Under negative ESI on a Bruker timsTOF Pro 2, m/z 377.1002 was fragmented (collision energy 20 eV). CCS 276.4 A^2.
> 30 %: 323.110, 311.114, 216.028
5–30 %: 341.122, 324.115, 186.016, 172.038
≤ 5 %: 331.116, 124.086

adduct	[M+Cl]-
formula	C15H17F3N4O2
fragments	341.122 C15H16F3N4O2-, 323.110 C15H14F3N4O-, 311.114 C14H14F3N4O-, 216.028 C9H5F3NO2-, 172.038 C8H5F3N-, 124.086 C6H10N3-
rdbe	8
groups	alcohol, urea, benzene ring, pyrazole, aryl fluoride
smiles	CC(C)n1nccc1NC(=O)NC(CO)c1cc(F)c(F)c(F)c1
